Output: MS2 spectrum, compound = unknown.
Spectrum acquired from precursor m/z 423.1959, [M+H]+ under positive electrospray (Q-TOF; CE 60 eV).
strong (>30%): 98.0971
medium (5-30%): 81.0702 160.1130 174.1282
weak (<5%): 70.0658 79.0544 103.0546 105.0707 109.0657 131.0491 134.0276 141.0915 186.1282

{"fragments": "141.0915 C8H13O2+; 134.0276 C4H8NO2S+; 98.0971 C6H12N+; 81.0702 C6H9+; 79.0544 C6H7+", "formula": "C21H30N2O5S", "rdbe": "8", "smiles": "C(=O)(OC)C1(NC(=O)CCc2ccc(S(=O)(=O)N3CCCC3)cc2)CCCCC1"}
